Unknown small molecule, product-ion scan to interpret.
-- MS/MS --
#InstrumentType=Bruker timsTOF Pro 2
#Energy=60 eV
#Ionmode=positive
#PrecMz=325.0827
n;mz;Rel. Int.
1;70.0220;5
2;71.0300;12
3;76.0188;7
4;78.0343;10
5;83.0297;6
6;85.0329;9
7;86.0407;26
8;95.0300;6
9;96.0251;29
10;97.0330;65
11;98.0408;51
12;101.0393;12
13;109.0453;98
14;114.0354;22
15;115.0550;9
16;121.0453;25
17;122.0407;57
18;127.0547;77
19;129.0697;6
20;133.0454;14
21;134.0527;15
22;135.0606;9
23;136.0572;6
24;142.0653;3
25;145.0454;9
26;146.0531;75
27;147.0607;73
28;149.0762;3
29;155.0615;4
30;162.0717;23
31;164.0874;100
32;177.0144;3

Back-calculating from [M+H]+, 325.0827 - 1.0073 yields a neutral mass of 324.0754 Da.
Accurate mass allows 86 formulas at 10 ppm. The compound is C15H14F2N2O2S (+3.1 ppm, 9 rings plus double bonds).
Reading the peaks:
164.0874 C10H11FN+, loss of C5H4FNO2S
162.0717 C10H9FN+, loss of C5H6FNO2S
147.0607 C10H8F+, loss of C5H7FN2O2S
146.0531 C10H7F+, loss of C5H8FN2O2S
127.0547 C10H7+, loss of C5H8F2N2O2S
121.0453 C8H6F+, loss of C7H9FN2O2S
109.0453 C7H6F+, loss of C8H9FN2O2S; fluorobenzyl
The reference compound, O=S(=O)(c1cncc(F)c1)N1CCCC1c1cccc(F)c1, has the formula C15H14F2N2O2S.
